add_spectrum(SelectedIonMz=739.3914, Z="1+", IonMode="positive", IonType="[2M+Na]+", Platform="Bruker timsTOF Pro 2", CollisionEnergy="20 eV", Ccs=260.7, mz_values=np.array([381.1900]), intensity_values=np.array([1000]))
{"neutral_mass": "358.2005", "formula": "C19H26N4O3", "fragments": "381.1900 C19H26N4NaO3+"}
